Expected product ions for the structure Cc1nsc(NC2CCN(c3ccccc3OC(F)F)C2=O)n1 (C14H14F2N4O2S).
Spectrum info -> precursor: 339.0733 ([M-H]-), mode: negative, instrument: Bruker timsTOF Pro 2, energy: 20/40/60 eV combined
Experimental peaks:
67.031	2
95.026	6
108.045	12
114.013	2
118.030	3
126.997	4
134.025	8
140.028	8
174.056	3
189.067	5
198.068	12
216.078	23
266.075	14
271.067	4
289.077	100
298.047	7
299.060	4
339.074	37
CCS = 176.0
